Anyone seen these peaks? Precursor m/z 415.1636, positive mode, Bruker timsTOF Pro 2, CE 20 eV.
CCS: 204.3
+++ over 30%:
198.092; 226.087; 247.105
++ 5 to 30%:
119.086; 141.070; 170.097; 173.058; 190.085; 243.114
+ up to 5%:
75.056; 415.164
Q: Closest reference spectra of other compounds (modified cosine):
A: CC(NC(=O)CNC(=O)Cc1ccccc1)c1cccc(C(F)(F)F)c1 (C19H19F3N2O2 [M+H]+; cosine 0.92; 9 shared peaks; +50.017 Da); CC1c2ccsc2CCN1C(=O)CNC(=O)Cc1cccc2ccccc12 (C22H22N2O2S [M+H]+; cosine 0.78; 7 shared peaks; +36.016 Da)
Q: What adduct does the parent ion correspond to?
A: [M+H]+
Q: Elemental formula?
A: C23H21F3N2O2
Q: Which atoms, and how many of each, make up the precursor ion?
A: C23H22F3N2O2+
Q: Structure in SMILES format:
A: CC(NC(=O)CNC(=O)Cc1cccc2ccccc12)c1cccc(C(F)(F)F)c1
